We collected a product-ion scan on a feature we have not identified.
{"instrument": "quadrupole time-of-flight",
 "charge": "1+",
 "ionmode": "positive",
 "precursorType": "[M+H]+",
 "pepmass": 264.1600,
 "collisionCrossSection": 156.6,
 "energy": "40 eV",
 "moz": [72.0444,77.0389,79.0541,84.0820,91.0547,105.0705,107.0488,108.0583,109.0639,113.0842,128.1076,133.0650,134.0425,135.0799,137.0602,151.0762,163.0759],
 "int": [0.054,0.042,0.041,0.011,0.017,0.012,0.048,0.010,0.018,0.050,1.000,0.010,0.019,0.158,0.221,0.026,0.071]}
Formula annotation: C15H21NO3. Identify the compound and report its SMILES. COc1ccc2c(c1)OCCN(C(=O)C(C)(C)C)C2.
